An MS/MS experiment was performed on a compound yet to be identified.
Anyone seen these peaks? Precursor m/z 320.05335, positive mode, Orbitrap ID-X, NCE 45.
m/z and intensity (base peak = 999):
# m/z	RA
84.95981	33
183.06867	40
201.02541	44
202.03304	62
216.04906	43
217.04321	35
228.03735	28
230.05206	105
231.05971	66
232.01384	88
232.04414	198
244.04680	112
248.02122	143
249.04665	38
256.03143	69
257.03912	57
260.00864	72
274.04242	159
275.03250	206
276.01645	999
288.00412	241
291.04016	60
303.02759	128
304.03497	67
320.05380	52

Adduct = [M+H]+
Formula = C14H13N3O2S2
Groups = methoxy; thioether; benzene ring; thiophene; pyrimidine
Smiles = COc1cccc(-c2cc3nc(SC)n(N)c(=O)c3s2)c1
